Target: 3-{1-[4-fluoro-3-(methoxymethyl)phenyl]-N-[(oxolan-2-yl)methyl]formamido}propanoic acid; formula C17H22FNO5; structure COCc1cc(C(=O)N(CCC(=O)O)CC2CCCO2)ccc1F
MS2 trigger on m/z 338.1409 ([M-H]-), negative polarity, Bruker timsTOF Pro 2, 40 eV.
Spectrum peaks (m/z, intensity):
107.030:9[C7H4F-] 139.057:100[C8H8FO-] 182.062:20[C9H9FNO2-] 248.109:3[C14H15FNO2-] 266.120:51[C14H17FNO3-]
CCS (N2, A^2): 179.8
